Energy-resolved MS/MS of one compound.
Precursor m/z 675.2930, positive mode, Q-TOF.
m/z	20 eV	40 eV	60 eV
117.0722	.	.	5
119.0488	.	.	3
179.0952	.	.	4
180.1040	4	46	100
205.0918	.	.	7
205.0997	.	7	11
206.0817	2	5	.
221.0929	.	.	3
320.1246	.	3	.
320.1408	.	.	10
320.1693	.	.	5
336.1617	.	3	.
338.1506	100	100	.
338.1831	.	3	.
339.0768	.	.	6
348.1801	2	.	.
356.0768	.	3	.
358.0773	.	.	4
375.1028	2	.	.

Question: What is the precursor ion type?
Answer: [2M+H]+
Question: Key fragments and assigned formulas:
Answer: 338.1506 C19H20N3O3+
Question: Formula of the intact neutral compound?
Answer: C19H19N3O3
Question: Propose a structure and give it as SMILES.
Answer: N#Cc1cccc(CNC(=O)N2CCOC(c3cccc(O)c3)C2)c1
